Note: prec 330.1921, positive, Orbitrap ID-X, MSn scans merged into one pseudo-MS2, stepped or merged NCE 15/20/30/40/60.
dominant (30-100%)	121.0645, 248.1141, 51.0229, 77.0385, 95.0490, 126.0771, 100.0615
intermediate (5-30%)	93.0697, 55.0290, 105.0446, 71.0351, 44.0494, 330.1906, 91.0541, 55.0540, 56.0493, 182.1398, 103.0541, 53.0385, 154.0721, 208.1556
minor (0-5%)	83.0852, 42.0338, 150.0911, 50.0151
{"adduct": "[M+H]+", "neutral_mass": "329.1852", "candidate_formulas": "C17H31NOS2 (+0.4 ppm), C17H23N5O2 (-1.1 ppm), C12H23F4N5O (+2.9 ppm); 13 CHNOPSFCl formulas within 5 ppm", "formula": "C17H23N5O2", "fragments": "248.1141 C11H14N5O2+, 126.0771 C4H8N5+, 121.0645 C8H9O+, 100.0615 C2H6N5+, 95.0490 C6H7O+, 93.0697 C7H9+, 77.0385 C6H5+, 71.0351 CH3N4+", "smiles": "c1ccccc1OC(C)C(=O)NCc1nnnn1C1CCCCC1"}
